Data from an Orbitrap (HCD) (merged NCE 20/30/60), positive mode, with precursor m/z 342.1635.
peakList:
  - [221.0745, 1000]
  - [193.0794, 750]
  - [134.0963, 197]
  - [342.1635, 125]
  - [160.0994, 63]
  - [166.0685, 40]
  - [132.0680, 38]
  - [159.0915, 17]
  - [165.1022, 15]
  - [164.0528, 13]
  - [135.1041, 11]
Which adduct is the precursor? [M+H]+. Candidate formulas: C19H23N3OS (+0.1 ppm), C14H26F2NO4P (-1.5 ppm), C15H26ClF2NO3 (-2.1 ppm), C14H23F4N3S (+3.9 ppm), C16H21F6N (-4.7 ppm); 21 CHNOPSFCl formulas within 5 ppm. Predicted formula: C19H23N3OS. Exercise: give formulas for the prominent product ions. 221.0745 C11H13N2OS+; 193.0794 C10H13N2S+; 166.0685 C9H12NS+; 134.0963 C9H12N+; 132.0680 C8H8N2+. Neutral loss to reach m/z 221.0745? C8H11N. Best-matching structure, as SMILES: Cc1ccc(C)c(NC(=O)CSc2nc(C)c3c(n2)CCCC3)c1. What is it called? N-(2,5-dimethylphenyl)-2-[(4-methyl-5,6,7,8-tetrahydroquinazolin-2-yl)sulfanyl]acetamide.
